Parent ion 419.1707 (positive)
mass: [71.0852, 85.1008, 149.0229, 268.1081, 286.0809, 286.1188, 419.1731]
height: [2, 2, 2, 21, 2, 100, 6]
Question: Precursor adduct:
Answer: [M+H]+
Question: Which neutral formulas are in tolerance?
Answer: C10H24ClF5N8O2 (+0.8 ppm), C23H22N4O4 (-1.6 ppm), C23H25ClF2N2O (+2.6 ppm), C21H21F3N4O2 (+4.2 ppm); 79 CHNOPSFCl formulas within 5 ppm
Question: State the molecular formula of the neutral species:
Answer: C23H22N4O4
Question: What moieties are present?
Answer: amide; benzene ring; pyrazole
Question: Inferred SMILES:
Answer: CC(C)Cn1c(=O)c2cc(C(=O)Nc3ccc4c(c3)OCCO4)nn2c2ccccc21
Question: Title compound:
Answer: N-(2,3-DIHYDRO-1,4-BENZODIOXIN-6-YL)-5-(2-METHYLPROPYL)-4-OXO-4H,5H-PYRAZOLO[1,5-A]QUINOXALINE-2-CARBOXAMIDE
Question: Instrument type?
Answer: Orbitrap ID-X
Question: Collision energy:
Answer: 30% (normalized)
